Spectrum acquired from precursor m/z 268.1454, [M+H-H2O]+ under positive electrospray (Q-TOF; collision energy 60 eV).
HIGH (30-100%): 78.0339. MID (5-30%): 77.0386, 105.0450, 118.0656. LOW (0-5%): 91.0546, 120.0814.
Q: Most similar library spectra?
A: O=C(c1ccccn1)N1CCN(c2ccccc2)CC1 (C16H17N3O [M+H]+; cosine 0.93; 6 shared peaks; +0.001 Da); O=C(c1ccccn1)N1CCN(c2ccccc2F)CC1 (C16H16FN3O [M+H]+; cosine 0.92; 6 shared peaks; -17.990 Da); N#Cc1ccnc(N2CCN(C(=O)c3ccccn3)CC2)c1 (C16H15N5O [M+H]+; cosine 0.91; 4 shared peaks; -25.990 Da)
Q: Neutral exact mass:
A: 285.1477
Q: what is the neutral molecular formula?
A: C16H19N3O2
Q: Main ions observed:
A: 120.0814 C8H10N+, 118.0656 C8H8N+, 105.0450 C6H5N2+, 78.0339 C5H4N+, 77.0386 C6H5+
Q: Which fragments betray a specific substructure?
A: 91.0546 = benzyl/tropylium, 77.0386 = phenyl
Q: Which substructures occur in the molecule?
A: amide; methoxy; benzene ring; pyridine
Q: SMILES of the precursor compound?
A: NC(=O)c1ccnc(N(C)C(C)c2ccc(OC)cc2)c1
Q: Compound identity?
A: 2-{[1-(4-methoxyphenyl)ethyl](methyl)amino}pyridine-4-carboxamide
